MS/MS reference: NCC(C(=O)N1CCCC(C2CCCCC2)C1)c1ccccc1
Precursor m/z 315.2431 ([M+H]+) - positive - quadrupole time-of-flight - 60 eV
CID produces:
Medium: m/z 120.0812; 105.0705; 103.0546; 93.0708; 83.0859; 79.0548; 77.0391
Large: m/z 168.1756; 109.1016; 95.0861; 91.0549; 81.0706
Collision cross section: 181.5
